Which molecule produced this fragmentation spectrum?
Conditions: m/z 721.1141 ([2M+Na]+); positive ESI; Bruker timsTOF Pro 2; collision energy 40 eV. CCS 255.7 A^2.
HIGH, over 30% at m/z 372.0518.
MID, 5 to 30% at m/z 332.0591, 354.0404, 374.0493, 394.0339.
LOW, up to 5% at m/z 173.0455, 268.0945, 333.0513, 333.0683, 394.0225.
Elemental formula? C16H15NO6S
Structural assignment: Cc1cccc(NS(=O)(=O)c2cccc3c2OCCO3)c1C(=O)O
